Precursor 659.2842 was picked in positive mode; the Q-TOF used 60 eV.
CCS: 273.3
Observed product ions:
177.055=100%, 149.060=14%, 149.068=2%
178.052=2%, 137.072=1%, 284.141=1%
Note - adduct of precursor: [2M+H]+. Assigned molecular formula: C17H19N3O4. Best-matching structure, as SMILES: c12cc(C(NC(=O)c3cc(CCC)n[nH]3)C(=O)O)ccc1OCC2. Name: 2-(2,3-dihydro-1-benzofuran-5-yl)-2-[(3-propyl-1H-pyrazol-5-yl)formamido]acetic acid.
